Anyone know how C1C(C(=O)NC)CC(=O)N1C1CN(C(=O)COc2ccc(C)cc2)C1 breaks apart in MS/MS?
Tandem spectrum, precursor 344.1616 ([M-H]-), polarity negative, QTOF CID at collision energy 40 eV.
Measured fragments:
| m/z (Th) | Abundance | Annotation |
| :--- | :--- | :--- |
| 84.0453 | 67 | C4H6NO- |
| 112.0400 | 1000 | C5H6NO2- |
| 147.0435 | 72 | C9H7O2- |
